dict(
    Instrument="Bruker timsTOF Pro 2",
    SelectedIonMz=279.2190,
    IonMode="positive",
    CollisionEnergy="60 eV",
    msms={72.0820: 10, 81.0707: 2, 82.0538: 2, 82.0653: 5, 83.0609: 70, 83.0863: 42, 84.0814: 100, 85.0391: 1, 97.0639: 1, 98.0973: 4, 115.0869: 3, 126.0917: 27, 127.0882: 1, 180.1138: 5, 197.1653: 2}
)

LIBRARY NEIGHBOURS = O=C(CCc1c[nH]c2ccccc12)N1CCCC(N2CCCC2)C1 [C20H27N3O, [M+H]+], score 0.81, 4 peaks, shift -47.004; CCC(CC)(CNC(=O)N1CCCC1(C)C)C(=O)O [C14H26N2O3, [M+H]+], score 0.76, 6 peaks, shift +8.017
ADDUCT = [M+H]+
FORMULA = C15H26N4O
PRECURSOR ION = C15H27N4O+
FRAGMENTS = 126.0917 C7H12NO+, 84.0814 C5H10N+, 83.0863 C6H11+, 83.0609 C4H7N2+, 72.0820 C4H10N+
SMILES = Cc1nccn1CC(C)CNC(=O)N1CCCC1(C)C
